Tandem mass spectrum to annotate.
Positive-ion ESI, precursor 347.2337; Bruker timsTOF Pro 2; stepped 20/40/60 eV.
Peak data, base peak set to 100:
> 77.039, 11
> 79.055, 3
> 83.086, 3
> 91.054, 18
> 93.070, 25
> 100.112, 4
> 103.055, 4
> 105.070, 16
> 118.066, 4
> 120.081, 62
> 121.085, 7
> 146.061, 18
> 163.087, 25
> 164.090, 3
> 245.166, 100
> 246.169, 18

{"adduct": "[M+H]+", "formula": "C20H30N2O3", "rdbe": "7", "smiles": "CC(NC(=O)NCc1ccc(COC2CCOCC2)cc1)C1CCC1"}
